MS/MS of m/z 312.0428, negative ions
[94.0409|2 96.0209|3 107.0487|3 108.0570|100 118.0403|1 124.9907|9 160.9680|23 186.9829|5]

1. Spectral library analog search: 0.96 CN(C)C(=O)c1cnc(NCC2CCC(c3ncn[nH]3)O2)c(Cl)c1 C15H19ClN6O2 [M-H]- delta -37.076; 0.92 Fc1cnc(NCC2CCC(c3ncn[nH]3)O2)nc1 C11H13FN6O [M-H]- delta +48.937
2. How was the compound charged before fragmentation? [M-H]-
3. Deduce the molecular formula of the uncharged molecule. C12H13Cl2N5O
4. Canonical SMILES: c1n[nH]c(C2CCC(CNc3ncc(Cl)cc3Cl)O2)n1
5. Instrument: Bruker timsTOF Pro 2
6. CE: 40 eV
7. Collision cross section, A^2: 167.1
